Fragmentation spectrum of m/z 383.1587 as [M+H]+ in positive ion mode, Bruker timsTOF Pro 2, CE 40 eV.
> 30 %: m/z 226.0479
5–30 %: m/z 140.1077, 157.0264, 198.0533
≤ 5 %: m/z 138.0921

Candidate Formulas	C14H19FN8O4 (+0.2 ppm), C19H21F3N2O3 (+2.6 ppm), C22H26N2S2 (-6.1 ppm), C15H28Cl2N4O3 (-6.3 ppm), C25H19FN2O (+8.6 ppm); 108 CHNOPSFCl formulas within 10 ppm
Formula	C19H21F3N2O3
Smiles	Cn1c(C(=O)N2CCCCC2CCC(=O)O)cc2cc(C(F)(F)F)ccc21
Name	3-{1-[1-methyl-5-(trifluoromethyl)-1H-indole-2-carbonyl]piperidin-2-yl}propanoic acid
